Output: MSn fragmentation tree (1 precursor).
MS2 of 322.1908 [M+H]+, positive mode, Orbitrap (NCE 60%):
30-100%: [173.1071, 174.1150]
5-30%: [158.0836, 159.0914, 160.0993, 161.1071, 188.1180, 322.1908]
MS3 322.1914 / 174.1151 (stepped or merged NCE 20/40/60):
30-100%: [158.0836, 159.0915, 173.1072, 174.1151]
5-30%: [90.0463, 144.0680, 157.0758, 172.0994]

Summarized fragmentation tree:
C20H24N3O+, minus C9H10NO gives C11H14N2+
- Give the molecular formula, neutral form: C20H23N3O
- Output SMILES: CCc1nc2cc(CNC(=O)Cc3ccccc3C)ccc2n1C
- Substance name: N-[(2-ETHYL-1-METHYL-1H-1,3-BENZODIAZOL-5-YL)METHYL]-2-(2-METHYLPHENYL)ACETAMIDE
